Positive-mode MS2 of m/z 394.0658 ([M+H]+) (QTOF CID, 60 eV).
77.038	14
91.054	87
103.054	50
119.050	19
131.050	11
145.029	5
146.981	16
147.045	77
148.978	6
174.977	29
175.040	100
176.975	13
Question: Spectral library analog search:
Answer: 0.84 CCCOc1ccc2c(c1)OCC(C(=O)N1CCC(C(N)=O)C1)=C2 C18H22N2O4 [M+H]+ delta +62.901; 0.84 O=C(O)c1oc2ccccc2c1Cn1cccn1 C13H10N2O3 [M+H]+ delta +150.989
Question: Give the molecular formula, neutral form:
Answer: C19H14ClF2NO4
Question: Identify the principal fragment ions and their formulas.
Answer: 174.977 C7H2ClF2O+; 103.054 C8H7+; 91.054 C7H7+
Question: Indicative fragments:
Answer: 77.038 = phenyl
Question: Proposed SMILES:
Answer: CCOC(=O)c1oc2ccccc2c1CNC(=O)c1cc(F)c(F)cc1Cl
